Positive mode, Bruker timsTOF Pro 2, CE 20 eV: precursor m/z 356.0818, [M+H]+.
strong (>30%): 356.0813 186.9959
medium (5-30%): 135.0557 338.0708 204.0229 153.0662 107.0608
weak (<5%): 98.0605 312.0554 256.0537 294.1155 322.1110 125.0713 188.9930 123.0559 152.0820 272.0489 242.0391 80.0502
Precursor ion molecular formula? C15H16ClFN3O4+
Assign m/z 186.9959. C8H5ClFO2+
Neutral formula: C15H15ClFN3O4
What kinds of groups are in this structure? amide; methoxy; benzene ring; pyrazole; aryl fluoride; aryl chloride
Structure, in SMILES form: COc1cc(Cl)c(F)c(C(=O)NC2COCC2Oc2cn[nH]c2)c1
